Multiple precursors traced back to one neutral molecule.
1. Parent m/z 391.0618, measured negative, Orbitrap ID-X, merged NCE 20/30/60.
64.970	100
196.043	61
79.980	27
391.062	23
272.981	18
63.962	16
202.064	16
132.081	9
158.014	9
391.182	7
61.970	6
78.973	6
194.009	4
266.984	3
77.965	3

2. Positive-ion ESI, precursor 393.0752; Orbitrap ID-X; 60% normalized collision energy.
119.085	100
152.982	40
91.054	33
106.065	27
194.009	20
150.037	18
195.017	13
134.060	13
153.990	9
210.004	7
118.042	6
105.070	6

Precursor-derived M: 392.0691 from 391.0618 as [M-H]-; 392.0679 from 393.0752 as [M+H]+.
formula	C18H20N2O2S3
fragments	from the [M+H]+ precursor, 195.017 C9H9NS2+; 194.009 C9H8NS2+; 150.037 C8H8NS+; 119.085 C9H11+; 91.054 C7H7+
class	Benzenoids > Benzene and substituted derivatives > Xylenes
smiles	Cc1ccc(C)c(CNS(=O)(=O)c2cc(-c3csc(C)n3)sc2C)c1
